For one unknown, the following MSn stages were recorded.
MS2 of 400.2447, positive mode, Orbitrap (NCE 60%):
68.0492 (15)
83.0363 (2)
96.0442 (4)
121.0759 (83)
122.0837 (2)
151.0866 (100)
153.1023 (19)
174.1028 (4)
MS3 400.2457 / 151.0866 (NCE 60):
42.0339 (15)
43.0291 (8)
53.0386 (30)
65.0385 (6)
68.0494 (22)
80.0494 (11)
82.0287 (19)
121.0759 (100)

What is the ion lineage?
C20H30N7O2+, minus C12H19N5O gives C8H11N2O+
{"adduct": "[M+H]+", "formula": "C20H29N7O2", "smiles": "CNC(=O)c1nc(C)c(C)c(N2CCC(NCc3nn(C)c4c3COCC4)C2)n1"}
